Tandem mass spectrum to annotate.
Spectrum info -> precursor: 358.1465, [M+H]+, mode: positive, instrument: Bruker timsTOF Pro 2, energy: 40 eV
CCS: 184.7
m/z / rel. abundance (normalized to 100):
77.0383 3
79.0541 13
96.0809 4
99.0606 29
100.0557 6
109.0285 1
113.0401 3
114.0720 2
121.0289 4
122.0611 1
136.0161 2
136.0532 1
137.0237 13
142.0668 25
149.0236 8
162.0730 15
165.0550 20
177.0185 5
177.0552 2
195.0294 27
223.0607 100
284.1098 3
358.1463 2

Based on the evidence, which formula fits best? C17H21F2NO5
Structure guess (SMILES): CCOc1cc(C(=O)N2CCCC(F)(F)CC2)ccc1OCC(=O)O
